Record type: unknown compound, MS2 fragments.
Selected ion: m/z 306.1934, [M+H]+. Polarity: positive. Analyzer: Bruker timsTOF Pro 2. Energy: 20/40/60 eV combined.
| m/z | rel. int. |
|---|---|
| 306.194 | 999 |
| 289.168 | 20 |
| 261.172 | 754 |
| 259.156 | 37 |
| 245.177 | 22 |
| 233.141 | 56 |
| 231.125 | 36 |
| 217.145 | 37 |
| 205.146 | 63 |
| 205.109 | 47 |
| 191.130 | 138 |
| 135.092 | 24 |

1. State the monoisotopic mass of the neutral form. 305.1852
2. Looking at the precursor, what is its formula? C15H24N5O2+
3. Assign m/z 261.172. C14H21N4O+
4. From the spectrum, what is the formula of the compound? C15H23N5O2
5. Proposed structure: NC(=O)C1(O)CCCN(c2cc(N3CCCCC3)ncn2)C1
6. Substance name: 3-hydroxy-1-[6-(piperidin-1-yl)pyrimidin-4-yl]piperidine-3-carboxamide
